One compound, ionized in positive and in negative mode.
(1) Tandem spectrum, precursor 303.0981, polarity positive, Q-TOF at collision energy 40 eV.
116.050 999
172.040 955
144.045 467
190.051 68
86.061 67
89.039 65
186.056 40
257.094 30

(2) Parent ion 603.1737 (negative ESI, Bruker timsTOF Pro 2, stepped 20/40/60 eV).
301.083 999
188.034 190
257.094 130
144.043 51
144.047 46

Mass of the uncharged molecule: 302.0908 from 303.0981 as [M+H]+; 302.0905 from 603.1737 as [2M-H]-.
Question: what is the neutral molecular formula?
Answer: C15H14N2O5
Question: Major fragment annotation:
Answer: from the [2M-H]- precursor, 301.083 C15H13N2O5-; 257.094 C14H13N2O3-; 144.047 C9H6NO-
Question: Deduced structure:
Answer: O=C(O)C1COCCN1C(=O)c1coc(-c2ccccc2)n1
